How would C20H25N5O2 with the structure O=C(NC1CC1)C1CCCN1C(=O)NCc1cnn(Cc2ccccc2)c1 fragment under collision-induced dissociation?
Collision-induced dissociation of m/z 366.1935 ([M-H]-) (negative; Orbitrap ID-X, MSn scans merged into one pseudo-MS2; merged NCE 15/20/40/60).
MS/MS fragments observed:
- INTENSE: 153.103
- MODERATE: 41.998 / 52.019 / 54.035 / 56.050 / 125.072 / 151.088 / 366.193
- FAINT: 96.045 / 110.061 / 123.056
